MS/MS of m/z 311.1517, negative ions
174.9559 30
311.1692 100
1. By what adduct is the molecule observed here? [M-H]-
2. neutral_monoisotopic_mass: 312.1586
3. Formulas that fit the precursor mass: C14H29FO2S2 (-1.0 ppm), C17H20N4O2 (+1.1 ppm), C17H28OS2 (+2.6 ppm), C12H21ClN8 (+3.9 ppm); 15 CHNOPSFCl formulas within 5 ppm
4. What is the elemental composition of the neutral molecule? C17H20N4O2
5. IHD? 10
6. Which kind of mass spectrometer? Orbitrap ID-X
7. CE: 20% (normalized)
